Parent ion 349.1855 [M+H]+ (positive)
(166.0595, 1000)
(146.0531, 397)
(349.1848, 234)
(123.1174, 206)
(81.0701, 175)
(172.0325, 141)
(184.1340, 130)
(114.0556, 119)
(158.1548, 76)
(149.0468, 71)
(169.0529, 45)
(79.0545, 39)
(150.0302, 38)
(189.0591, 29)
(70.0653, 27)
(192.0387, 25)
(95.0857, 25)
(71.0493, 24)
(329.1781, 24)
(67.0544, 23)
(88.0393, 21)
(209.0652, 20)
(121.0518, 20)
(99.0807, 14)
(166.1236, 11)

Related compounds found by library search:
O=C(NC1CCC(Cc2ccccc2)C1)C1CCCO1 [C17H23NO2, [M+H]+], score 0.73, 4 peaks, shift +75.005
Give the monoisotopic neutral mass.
348.1773
Formula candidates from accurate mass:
C16H28O8 (-0.6 ppm), C15H23F3N4O2 (+2.6 ppm), C9H26ClFN8O3 (-5.2 ppm), C14H27F3O6 (+6.5 ppm), C21H21FN4 (+9.2 ppm); 43 CHNOPSFCl formulas within 10 ppm
Formula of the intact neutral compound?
C15H23F3N4O2
Suggested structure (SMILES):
Cn1cc(NC(=O)NCCC2CCC(C)(C)CO2)c(C(F)(F)F)n1
Instrument:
Bruker timsTOF Pro 2
CE:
20/40/60 eV combined
Collision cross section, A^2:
180.1
